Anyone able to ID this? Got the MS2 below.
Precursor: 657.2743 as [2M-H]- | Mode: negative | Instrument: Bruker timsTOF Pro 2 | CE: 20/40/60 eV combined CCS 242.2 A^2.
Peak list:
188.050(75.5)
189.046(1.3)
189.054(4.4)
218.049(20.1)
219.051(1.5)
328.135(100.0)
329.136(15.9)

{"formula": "C14H23N3O4S", "groups": "carboxylic acid; sulfonamide; imidazole", "smiles": "CC(C)c1nc(S(=O)(=O)NC2CCCCCC2C(=O)O)c[nH]1"}
